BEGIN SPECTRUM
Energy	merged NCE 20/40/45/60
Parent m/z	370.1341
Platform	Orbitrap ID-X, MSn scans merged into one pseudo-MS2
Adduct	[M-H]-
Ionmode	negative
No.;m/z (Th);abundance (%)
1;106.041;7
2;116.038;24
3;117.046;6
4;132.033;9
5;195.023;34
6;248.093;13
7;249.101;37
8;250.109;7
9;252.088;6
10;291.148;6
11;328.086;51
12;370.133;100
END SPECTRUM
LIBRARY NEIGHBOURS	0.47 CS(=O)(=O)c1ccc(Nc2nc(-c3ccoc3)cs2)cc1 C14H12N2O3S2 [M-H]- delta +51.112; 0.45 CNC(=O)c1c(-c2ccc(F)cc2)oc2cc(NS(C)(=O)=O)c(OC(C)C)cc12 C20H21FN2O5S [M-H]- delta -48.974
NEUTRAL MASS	371.1416
FORMULA	C18H21N5O2S
FRAGMENTS	328.086 C15H14N5O2S-; 291.148 C17H17N5-; 250.109 C14H12N5-; 248.093 C14H10N5-
CLASS	Benzene and substituted derivatives / Benzenesulfonyl compounds
GROUPS	sulfone, aniline nitrogen, benzene ring, imidazole, pyrimidine
SMILES	Cc1ncc(-c2ccnc(Nc3ccc(S(C)(=O)=O)cc3)n2)n1C(C)C
